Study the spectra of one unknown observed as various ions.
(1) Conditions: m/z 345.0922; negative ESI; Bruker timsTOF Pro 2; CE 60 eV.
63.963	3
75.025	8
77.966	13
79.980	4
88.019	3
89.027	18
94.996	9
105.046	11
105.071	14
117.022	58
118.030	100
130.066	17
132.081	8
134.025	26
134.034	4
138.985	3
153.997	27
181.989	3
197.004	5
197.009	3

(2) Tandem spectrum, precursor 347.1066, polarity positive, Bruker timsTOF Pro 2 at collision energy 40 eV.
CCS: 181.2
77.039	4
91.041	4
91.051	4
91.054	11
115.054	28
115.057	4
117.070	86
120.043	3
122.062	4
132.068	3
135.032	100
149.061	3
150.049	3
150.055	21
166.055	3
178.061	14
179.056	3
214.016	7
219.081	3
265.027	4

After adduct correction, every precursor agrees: 346.0995 from 345.0922 as [M-H]-, 346.0993 from 347.1066 as [M+H]+.
1. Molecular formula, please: C17H18N2O4S
2. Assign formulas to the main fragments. from the [M+H]+ precursor, 150.055 C8H8NO2+; 135.032 C7H5NO2+; 117.070 C9H9+; 115.054 C9H7+; 91.054 C7H7+
3. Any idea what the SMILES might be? COC(=O)Nc1ccc(S(=O)(=O)NCC2Cc3ccccc32)cc1
